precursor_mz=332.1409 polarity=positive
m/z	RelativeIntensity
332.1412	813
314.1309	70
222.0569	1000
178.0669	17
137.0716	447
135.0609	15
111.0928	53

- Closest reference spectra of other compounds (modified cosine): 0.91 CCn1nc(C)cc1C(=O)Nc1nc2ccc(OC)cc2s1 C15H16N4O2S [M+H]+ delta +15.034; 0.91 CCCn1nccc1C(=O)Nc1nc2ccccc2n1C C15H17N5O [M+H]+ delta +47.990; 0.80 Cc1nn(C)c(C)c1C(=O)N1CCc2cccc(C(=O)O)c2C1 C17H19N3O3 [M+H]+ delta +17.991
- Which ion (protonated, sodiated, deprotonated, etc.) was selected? [M+H]+
- Which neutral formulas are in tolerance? C17H18FN3O3 (+1.2 ppm), C10H15F2N9O2 (+5.9 ppm), C11H27Cl2N5S (-8.5 ppm), C13H14FN9O (+9.3 ppm); 55 CHNOPSFCl formulas within 10 ppm
- Write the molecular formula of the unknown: C17H18FN3O3
- SMILES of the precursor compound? Cc1nn(C)c(C)c1C(=O)N1CCc2c(F)ccc(C(=O)O)c2C1
- Compound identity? 5-fluoro-2-(1,3,5-trimethyl-1H-pyrazole-4-carbonyl)-1,2,3,4-tetrahydroisoquinoline-8-carboxylic acid
- Instrument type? Bruker timsTOF Pro 2
- CE: 20 eV
- CCS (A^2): 174.5
